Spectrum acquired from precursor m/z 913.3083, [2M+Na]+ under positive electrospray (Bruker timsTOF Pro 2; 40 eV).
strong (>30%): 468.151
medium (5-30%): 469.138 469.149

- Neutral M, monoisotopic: 445.1606
- Formula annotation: C21H27N5O2S2
